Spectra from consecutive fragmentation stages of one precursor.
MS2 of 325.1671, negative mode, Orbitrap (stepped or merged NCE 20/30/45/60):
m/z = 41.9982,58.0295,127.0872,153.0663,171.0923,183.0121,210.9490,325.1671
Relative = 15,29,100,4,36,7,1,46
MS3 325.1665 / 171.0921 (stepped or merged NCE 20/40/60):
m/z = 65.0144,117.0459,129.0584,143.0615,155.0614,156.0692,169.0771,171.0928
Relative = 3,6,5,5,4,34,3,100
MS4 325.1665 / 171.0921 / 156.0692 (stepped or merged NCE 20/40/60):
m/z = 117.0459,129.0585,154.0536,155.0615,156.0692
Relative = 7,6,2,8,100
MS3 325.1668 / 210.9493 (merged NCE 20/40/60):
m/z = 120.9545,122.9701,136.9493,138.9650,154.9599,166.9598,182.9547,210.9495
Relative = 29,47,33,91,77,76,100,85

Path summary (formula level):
C18H21N4O2-, minus C7H10N2O2 gives C11H11N2-, minus CH3 gives C10H8N2-
1. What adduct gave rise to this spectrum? [M-H]-
2. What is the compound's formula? C18H22N4O2
3. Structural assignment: CCc1cc(NC(=O)N2CCCC(C(N)=O)C2)c2ccccc2n1
